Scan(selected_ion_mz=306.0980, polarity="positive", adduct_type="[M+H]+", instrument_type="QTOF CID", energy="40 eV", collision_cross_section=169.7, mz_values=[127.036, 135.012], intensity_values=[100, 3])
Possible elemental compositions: C7H17ClFN5O5 (+1.6 ppm), C13H17F2NO3S (+3.3 ppm), C10H16ClN5O4 (+5.4 ppm); 44 CHNOPSFCl formulas within 10 ppm
Formula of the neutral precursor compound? C13H17F2NO3S
Exercise: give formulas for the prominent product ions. 127.036 C7H5F2+
Canonical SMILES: CCC(NC(=O)CCS(C)(=O)=O)c1cc(F)ccc1F
